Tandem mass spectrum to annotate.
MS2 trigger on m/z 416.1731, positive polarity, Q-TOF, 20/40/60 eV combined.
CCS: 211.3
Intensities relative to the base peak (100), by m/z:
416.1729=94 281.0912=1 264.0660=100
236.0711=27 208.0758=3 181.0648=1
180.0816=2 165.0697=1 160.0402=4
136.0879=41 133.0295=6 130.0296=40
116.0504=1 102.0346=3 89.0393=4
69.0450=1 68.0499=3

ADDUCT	[M+H]+
NEUTRAL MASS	415.1644
PRECURSOR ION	C23H22N5O3+
FRAGMENTS	264.0660 C16H10NO3+; 236.0711 C15H10NO2+; 160.0402 C9H6NO2+; 136.0879 C7H10N3+; 133.0295 C8H5O2+; 130.0296 C8H4NO+; 102.0346 C7H4N+; 89.0393 C7H5+
FORMULA	C23H21N5O3
RDBE	16
GROUPS	amide; imide; benzene ring
SMILES	Cc1nc2n(n1)CCCC2NC(=O)c1ccc(CN2C(=O)c3ccccc3C2=O)cc1
